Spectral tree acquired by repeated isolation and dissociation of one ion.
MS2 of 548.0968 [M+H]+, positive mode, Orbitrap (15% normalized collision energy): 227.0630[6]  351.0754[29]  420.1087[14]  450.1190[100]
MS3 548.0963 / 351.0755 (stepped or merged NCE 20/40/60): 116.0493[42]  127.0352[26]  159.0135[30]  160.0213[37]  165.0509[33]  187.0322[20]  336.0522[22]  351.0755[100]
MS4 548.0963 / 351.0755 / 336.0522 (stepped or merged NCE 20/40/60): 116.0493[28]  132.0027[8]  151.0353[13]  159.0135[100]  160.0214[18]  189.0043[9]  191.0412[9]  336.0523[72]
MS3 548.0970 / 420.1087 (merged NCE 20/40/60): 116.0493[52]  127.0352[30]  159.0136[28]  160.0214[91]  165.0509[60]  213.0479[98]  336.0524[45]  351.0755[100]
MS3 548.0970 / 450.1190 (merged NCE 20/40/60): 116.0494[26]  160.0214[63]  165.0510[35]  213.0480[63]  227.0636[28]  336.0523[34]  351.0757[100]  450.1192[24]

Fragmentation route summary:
C23H21F2N5O5PS+, minus CH5O5P gives C22H16F2N5S+
C23H21F2N5O5PS+, minus H3O4P gives C23H18F2N5OS+
{"formula": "C23H20F2N5O5PS", "class": "Benzenoids > Benzene and substituted derivatives > Phenylpropanes", "smiles": "CC(c1nc(-c2ccc(C#N)cc2)cs1)C(Cn1cncn1)(OCOP(=O)(O)O)c1ccc(F)cc1F", "name": "Fosravuconazole"}
